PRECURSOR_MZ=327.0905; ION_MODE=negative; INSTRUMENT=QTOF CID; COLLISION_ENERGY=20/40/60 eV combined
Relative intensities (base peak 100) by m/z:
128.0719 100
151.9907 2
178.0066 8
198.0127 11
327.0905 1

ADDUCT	[M-H]-
FORMULA	C15H18ClFN2O3
GROUPS	carboxylic acid; amide; tertiary amine; benzene ring; pyrrolidine; aryl fluoride; aryl chloride
SMILES	CC1(C(=O)O)CCCN1CCC(=O)Nc1ccc(Cl)cc1F
NAME	1-{2-[(4-chloro-2-fluorophenyl)carbamoyl]ethyl}-2-methylpyrrolidine-2-carboxylic acid
